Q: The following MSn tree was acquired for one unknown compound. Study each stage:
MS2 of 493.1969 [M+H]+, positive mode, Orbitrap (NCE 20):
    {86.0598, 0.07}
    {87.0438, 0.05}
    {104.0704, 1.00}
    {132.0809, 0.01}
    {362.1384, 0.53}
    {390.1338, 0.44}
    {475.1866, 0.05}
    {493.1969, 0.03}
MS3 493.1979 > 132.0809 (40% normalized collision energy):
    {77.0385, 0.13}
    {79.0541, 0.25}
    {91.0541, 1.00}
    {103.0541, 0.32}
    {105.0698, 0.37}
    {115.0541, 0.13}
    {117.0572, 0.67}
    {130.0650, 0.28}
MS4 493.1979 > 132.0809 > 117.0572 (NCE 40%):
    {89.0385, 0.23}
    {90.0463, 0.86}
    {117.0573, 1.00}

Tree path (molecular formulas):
C27H29N2O7+ -(C18H19NO7)-> C9H10N+ -(CH3)-> C8H7N+
Q: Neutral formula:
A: C27H28N2O7
Q: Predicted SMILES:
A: O=C(O)CCCNC(=O)C(Cc1ccccc1)NC(=O)COc1ccc2c3c(c(=O)oc2c1)CCC3
